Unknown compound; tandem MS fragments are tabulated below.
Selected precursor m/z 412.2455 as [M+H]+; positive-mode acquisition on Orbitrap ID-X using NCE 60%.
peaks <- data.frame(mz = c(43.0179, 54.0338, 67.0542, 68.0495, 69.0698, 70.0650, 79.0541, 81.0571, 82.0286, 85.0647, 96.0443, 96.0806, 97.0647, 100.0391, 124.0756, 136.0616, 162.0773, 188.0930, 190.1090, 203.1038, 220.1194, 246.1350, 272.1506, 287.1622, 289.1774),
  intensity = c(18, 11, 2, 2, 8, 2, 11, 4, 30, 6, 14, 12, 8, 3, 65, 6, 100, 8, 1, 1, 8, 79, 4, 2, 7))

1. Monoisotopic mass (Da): 411.2383
2. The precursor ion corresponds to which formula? C21H30N7O2+
3. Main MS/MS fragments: 246.1350 C12H16N5O+; 162.0773 C7H8N5+; 124.0756 C7H10NO+
4. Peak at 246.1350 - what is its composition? C12H16N5O+
5. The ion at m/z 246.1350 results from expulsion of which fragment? C9H14N2O
6. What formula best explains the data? C21H29N7O2
7. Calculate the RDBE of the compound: 11
8. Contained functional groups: tertiary amine, aniline nitrogen, piperazine, imidazole, pyrimidine
9. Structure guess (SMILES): CC(C)c1ocnc1CN1CCN(c2ncnc3c2ncn3CC2CCCO2)CC1
